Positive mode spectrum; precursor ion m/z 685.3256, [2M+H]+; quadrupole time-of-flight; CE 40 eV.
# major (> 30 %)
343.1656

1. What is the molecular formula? C19H22N2O4
